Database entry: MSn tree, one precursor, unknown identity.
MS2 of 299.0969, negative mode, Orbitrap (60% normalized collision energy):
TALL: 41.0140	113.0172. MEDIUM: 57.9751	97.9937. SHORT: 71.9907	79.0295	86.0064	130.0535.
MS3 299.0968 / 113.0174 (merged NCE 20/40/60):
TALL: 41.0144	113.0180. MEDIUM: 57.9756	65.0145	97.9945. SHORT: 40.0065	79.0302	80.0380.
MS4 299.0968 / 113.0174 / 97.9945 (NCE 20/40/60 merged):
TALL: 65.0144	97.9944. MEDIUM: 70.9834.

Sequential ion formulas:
C15H15N4OS-, minus C11H10N2O gives C4H5N2S-, minus CH3 gives C3H2N2S-
{"adduct": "[M-H]-", "formula": "C15H16N4OS", "smiles": "CCn1cc(NC(=O)Nc2nc(C)cs2)c2ccccc21"}
